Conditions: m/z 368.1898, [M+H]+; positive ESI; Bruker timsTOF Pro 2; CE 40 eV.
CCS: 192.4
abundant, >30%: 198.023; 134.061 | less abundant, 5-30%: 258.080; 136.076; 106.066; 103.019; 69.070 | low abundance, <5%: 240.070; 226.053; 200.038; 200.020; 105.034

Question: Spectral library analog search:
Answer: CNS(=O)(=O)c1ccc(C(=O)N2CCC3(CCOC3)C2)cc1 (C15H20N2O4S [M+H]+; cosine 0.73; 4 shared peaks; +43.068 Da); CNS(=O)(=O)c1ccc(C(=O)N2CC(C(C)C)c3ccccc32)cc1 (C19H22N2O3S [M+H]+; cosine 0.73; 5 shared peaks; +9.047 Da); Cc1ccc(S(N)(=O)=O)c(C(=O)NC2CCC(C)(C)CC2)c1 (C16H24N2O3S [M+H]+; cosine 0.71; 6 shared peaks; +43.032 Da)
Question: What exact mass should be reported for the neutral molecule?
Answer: 367.1817
Question: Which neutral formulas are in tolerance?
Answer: C16H30FNO5S (-0.9 ppm), C19H29NO4S (+2.2 ppm), C20H22FN5O (+4.6 ppm), C12H26FN7O3S (+6.4 ppm), C23H21N5 (+7.7 ppm); 48 CHNOPSFCl formulas within 10 ppm
Question: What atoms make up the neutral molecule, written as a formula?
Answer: C19H29NO4S
Question: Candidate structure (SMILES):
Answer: COCCS(=O)(=O)c1ccc(C(=O)N(C)C2CCC(C)(C)CC2)cc1
Question: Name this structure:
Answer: N-(4,4-dimethylcyclohexyl)-4-(2-methoxyethanesulfonyl)-N-methylbenzamide
